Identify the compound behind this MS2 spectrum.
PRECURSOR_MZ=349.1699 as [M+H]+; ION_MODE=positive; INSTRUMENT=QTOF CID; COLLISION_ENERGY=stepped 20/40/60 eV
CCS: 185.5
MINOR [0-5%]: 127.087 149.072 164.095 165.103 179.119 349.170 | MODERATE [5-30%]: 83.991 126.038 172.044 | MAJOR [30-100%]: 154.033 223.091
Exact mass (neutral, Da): 348.1620. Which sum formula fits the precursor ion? C17H25N4O2S+. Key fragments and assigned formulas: 223.091 C11H15N2OS+, 154.033 C7H8NOS+, 126.038 C6H8NS+. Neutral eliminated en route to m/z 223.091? C6H10N2O. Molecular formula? C17H24N4O2S. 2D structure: COc1c(C2CCCN2C(=O)c2csc(C(C)C)n2)c(C)nn1C.
